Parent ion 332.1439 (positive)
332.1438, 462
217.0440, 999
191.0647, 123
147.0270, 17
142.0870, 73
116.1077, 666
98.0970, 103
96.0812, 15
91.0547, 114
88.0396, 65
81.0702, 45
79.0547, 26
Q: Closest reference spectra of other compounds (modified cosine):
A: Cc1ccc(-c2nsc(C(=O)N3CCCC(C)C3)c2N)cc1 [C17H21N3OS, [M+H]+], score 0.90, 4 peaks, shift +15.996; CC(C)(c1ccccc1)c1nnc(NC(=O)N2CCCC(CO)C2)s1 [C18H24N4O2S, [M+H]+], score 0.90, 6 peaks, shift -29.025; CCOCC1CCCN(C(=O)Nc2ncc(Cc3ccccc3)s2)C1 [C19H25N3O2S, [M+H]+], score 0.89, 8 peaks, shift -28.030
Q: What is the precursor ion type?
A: [M+H]+
Q: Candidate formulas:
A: C11H27Cl2N5S (+0.6 ppm), C17H21N3O2S (+3.6 ppm), C14H19F2N3O4 (+6.8 ppm), C8H20F2N7O3P (+9.9 ppm); 52 CHNOPSFCl formulas within 10 ppm
Q: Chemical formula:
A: C17H21N3O2S
Q: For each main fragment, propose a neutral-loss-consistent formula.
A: 217.0440 C11H9N2OS+, 191.0647 C10H11N2S+, 116.1077 C6H14NO+
Q: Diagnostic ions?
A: 91.0547 = benzyl/tropylium
Q: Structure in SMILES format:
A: O=C(Nc1ncc(Cc2ccccc2)s1)N1CCCC(CO)C1
Q: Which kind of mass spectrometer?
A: Bruker timsTOF Pro 2
Q: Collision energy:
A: 20/40/60 eV combined
Q: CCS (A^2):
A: 180.9
